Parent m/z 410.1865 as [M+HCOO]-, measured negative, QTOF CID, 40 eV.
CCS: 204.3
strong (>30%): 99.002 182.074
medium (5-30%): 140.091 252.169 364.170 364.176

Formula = C17H27N5O2S
Rdbe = 7
Smiles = CC(=O)N1CCCC(CNC(=O)NC2CCN(c3nccs3)CC2)C1
Name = 3-[(1-acetylpiperidin-3-yl)methyl]-1-[1-(1,3-thiazol-2-yl)piperidin-4-yl]urea
